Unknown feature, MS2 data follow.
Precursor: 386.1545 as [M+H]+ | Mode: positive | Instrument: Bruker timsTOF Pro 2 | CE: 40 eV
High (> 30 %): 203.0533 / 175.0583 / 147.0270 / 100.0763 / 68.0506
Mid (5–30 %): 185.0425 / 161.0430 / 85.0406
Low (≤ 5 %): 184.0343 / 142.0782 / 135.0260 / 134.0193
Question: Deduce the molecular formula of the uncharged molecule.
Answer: C20H23N3O3S
Question: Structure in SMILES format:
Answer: COC1CC(c2nnc(C)o2)N(C(=O)CCCc2csc3ccccc23)C1
